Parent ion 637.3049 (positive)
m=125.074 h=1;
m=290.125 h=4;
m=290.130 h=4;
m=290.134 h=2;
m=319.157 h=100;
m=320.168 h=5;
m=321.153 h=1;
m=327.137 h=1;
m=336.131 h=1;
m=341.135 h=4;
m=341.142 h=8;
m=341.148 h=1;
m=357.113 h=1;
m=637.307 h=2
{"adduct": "[2M+H]+", "neutral_mass": "318.1492", "formula": "C16H19FN4O2", "smiles": "O=C(NC1C2CNCC21)N1CCN(c2cccc(F)c2)C(=O)C1", "instrument": "Bruker timsTOF Pro 2", "collision_energy": "20 eV", "ccs": "246.8"}
